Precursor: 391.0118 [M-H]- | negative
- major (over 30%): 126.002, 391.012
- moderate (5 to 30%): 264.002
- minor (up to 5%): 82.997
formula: C17H17BrN2O2S
smiles: NC(=O)c1csc(C(=O)NC(c2ccc(Br)cc2)C2CCC2)c1
name: N2-[(4-bromophenyl)(cyclobutyl)methyl]thiophene-2,4-dicarboxamide
instrument: Bruker timsTOF Pro 2
collision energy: 20 eV
ccs: 189.8
